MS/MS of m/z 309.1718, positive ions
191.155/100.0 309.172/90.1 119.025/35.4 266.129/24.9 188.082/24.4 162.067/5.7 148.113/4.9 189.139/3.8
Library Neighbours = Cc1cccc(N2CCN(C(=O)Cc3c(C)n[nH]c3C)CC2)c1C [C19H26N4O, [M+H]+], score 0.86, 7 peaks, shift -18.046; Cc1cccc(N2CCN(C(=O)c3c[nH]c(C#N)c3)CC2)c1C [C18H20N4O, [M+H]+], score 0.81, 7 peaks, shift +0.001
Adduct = [M+H]+
Candidate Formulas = C18H20N4O (+2.6 ppm), C8H21FN10S (-3.3 ppm), C17H24O5 (+7.0 ppm), C16H30Cl2O (-9.2 ppm); 24 CHNOPSFCl formulas within 10 ppm
Formula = C18H20N4O
Fragments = 266.129 C16H16N3O+; 191.155 C12H19N2+; 188.082 C10H10N3O+; 162.067 C8H8N3O+; 119.025 C6H3N2O+
Rdbe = 11
Smiles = Cc1ccc(C)c(N2CCN(C(=O)c3c[nH]c(C#N)c3)CC2)c1
Instrument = Bruker timsTOF Pro 2
Collision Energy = 20 eV
Ccs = 184.2
